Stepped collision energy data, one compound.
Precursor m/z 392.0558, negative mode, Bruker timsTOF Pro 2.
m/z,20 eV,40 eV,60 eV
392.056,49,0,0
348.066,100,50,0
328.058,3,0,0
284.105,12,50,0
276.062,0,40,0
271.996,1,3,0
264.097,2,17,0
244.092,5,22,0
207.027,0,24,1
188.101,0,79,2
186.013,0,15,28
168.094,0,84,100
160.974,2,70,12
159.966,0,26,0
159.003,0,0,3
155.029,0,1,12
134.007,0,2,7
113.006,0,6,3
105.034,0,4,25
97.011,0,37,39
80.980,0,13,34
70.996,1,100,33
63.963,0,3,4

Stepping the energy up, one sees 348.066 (C13H16F2N3O2S2-) lose its lead to 168.094 (C8H11FN3-).
ADDUCT	[M-H]-
FRAGMENTS	348.066 C13H16F2N3O2S2-; 188.101 C8H12F2N3-; 168.094 C8H11FN3-; 160.974 C5H5O2S2-; 80.980 C4HS-
FORMULA	C14H17F2N3O4S2
SMILES	Cc1cc(S(=O)(=O)Nc2cn(CC(C)C)nc2C(F)F)sc1C(=O)O
